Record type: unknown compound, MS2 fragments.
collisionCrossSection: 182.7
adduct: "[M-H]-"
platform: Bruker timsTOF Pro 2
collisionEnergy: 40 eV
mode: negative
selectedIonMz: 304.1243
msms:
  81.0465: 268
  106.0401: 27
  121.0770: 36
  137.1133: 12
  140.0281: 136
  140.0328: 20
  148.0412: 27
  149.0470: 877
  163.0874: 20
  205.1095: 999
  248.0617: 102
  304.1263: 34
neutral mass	305.1310
precursor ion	C14H18N5OS-
fragments	248.0617 C10H10N5OS-; 140.0281 C5H6N3S-; 81.0465 C4H5N2-
neutral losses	C4H8 (butene) to 248.0617
formula	C14H19N5OS
rdbe	8
groups	amide; pyrazole
smiles	Cc1c(C(=O)Nc2nnc(C3CC3)s2)cnn1C(C)(C)C
